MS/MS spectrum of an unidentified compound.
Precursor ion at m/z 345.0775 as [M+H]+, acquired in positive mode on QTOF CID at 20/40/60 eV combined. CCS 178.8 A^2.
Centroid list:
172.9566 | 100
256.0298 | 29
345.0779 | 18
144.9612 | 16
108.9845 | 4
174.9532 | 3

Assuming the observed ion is [M+H]+, M is 345.0775 - 1.0073 = 344.0702 Da.
116 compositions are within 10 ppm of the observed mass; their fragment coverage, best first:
C15H18Cl2N2O3 +2.3 ppm, 98%
C14H18ClN2O4P +2.8 ppm, 98%
C8H17ClF4N4O2S +1.6 ppm, 96%
C9H15F2N4O6P +1.4 ppm, 79%
C10H15ClF2N4O5 +0.9 ppm, 77%
Candidate C15H18Cl2N2O3 preferred (+2.3 ppm, RDBE 7); candidates such as C14H18ClN2O4P achieve the same coverage only with more heteroatom kinds.
Fragment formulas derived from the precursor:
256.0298 C12H12Cl2NO+, loss of C3H7NO2
172.9566 C7H3Cl2O+, loss of C8H16N2O2
144.9612 C6H3Cl2+, loss of C9H16N2O3
108.9845 C6H2Cl+, loss of C9H17ClN2O3
Answer: 2-{[1-(2,6-dichlorobenzoyl)piperidin-4-yl](methyl)amino}acetic acid; C15H18Cl2N2O3; CN(CC(=O)O)C1CCN(C(=O)c2c(Cl)cccc2Cl)CC1
